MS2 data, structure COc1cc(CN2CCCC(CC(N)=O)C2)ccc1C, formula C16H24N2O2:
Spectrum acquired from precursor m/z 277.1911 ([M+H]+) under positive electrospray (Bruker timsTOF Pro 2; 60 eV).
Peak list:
Ion m/z = 77.039 91.055 120.057 103.055 135.081 92.062 105.070 79.055 102.047 119.049
intensity = 100.0 82.8 52.0 51.0 43.8 35.8 35.0 32.5 7.9 4.1
Ion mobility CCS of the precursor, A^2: 170.8
